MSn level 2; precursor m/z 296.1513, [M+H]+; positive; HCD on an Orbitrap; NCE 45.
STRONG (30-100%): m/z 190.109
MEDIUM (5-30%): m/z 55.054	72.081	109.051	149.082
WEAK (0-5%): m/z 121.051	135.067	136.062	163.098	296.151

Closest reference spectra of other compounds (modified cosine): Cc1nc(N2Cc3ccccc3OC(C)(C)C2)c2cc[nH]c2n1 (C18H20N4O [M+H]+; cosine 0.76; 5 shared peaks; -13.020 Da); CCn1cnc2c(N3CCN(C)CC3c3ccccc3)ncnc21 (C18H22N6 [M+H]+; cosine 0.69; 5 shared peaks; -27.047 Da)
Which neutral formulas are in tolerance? C16H17N5O (+2.4 ppm), C12H22FNO6 (+3.1 ppm), C14H22N3O2P (-3.2 ppm), C16H25NS2 (+4.0 ppm), C8H21N7O3S (+4.6 ppm); 11 CHNOPSFCl formulas within 5 ppm
What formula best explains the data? C16H17N5O
Translate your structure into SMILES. CC1(C)CN(c2ncnc3[nH]ncc23)Cc2ccccc2O1
